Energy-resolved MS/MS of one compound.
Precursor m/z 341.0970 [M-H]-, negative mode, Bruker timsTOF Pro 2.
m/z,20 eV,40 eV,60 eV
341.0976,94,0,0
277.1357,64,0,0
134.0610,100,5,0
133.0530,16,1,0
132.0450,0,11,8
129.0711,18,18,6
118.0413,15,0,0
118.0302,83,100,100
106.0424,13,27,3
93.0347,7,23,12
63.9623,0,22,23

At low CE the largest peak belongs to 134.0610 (C8H8NO-); by high CE, 118.0302 (C7H4NO-) is largest.
Formula:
C18H18N2O3S
Which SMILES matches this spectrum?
c1cccc2c1C(NS(=O)(=O)Cc1noc3ccccc13)C(C)C2
